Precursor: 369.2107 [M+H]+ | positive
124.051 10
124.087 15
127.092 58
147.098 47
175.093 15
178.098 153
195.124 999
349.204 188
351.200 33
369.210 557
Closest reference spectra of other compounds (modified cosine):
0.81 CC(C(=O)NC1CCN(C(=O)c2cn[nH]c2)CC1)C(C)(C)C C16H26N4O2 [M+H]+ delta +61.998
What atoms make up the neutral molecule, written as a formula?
C18H26F2N4O2
Can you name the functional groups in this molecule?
amide; lactam; pyrazole
Predicted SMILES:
CC1CC(NC(=O)C2CC(F)(F)CCC2(C)C)C(=O)N1c1cnn(C)c1
Instrument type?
Bruker timsTOF Pro 2
CE:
20 eV
CCS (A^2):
189.8
